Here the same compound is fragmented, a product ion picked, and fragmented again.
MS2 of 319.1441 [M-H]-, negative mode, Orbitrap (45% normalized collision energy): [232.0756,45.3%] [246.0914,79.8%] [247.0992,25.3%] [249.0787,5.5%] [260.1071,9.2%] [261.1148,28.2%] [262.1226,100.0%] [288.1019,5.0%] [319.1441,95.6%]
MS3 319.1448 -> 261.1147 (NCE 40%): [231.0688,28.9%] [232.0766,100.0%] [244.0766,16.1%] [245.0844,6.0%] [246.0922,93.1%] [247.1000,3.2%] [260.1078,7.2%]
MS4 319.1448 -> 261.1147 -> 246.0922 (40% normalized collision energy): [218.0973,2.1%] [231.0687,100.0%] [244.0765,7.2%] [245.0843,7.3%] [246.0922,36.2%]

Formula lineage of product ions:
C20H19N2O2- -(C2H4NO)-> C18H15NO- -(CH3)-> C17H12NO-
formula	C20H20N2O2
smiles	COc1cccc(-c2[nH]c3ccccc3c2C2CCC(=O)N2C)c1
